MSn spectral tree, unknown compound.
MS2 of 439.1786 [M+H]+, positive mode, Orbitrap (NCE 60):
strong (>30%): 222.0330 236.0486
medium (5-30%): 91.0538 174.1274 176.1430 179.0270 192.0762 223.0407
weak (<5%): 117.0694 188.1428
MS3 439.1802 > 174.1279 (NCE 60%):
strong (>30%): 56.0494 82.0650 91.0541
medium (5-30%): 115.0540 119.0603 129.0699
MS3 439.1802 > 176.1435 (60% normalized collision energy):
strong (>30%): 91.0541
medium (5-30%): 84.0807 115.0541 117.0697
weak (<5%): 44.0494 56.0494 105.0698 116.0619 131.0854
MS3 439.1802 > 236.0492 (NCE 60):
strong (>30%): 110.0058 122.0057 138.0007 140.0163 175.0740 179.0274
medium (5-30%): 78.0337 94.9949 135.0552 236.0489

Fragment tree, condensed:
C23H27N4O3S+ -(C11H11N3O3S)-> C12H16N+
C23H27N4O3S+ -(C11H9N3O3S)-> C12H18N+
{"formula": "C23H26N4O3S", "smiles": "Cn1c(=O)c2c(SCC(=O)N3CCC(Cc4ccccc4)CC3)ccnc2n(C)c1=O"}
